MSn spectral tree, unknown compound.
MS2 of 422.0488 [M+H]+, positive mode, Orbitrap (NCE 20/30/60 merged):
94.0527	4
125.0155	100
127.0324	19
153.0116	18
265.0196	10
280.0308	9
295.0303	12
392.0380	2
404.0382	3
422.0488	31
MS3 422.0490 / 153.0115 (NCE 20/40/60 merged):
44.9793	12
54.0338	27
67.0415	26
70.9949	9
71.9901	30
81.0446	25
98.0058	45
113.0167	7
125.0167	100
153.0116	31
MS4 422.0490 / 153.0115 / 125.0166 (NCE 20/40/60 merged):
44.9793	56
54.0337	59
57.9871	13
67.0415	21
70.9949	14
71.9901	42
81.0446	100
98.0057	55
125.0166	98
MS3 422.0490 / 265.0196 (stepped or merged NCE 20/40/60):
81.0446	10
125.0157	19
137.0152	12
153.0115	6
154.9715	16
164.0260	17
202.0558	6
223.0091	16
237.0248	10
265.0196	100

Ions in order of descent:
C19H18Cl2N3O2S+, minus C13H13Cl2NO gives C6H5N2OS+, minus CO gives C5H5N2S+
C19H18Cl2N3O2S+, minus C7H8ClNO gives C12H10ClN2OS+
formula: C19H17Cl2N3O2S
smiles: C(O)c1cnc(SCC(=O)Nc2cccc(Cl)c2)n1Cc1ccc(Cl)cc1
